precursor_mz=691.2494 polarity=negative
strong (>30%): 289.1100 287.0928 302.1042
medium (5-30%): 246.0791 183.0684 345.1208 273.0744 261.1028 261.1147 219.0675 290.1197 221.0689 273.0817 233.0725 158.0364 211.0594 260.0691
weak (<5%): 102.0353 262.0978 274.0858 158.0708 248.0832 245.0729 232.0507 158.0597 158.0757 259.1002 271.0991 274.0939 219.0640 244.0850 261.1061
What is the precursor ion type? [2M-H]-
What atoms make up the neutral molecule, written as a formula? C17H14N8O
What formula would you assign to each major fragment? 345.1208 C17H13N8O-; 262.0978 C16H12N3O-; 261.1147 C16H13N4-; 246.0791 C14H8N5-; 183.0684 C10H7N4-; 158.0708 C9H8N3-; 102.0353 C7H4N-
Tentative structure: Cc1nc(-c2cccc(C(=O)Nc3cccc(-c4nnn[nH]4)c3)c2)n[nH]1
MS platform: Bruker timsTOF Pro 2
CE: 60 eV
CCS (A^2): 269.4
